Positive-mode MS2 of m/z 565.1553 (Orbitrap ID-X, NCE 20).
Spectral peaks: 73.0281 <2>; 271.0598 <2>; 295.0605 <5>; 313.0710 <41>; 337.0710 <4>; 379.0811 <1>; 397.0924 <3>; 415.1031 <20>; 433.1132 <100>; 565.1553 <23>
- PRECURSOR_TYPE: [M+H]+
- Neutral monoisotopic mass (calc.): 564.1479
- What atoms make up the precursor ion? C26H29O14+
- Fragment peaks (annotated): 433.1132 C21H21O10+, 415.1031 C21H19O9+, 397.0924 C21H17O8+, 337.0710 C19H13O6+, 313.0710 C17H13O6+, 295.0605 C17H11O5+
- What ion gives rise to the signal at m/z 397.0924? C21H17O8+
- So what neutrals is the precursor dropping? C5H8O4 (an anhydropentose) to 433.1132
- Suggest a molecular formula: C26H28O14
- Unsaturation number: 13
- What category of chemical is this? Isoflavonoids / Isoflavonoid C-glycosides
- Anyone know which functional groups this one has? phenol, alcohol, glycoside, benzene ring
- Give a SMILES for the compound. c1(O)cc(O)c(C2OC(CO)C(O)C(OC3OCC(O)C(O)C3O)C2O)c2occ(-c3ccc(O)cc3)c(=O)c12
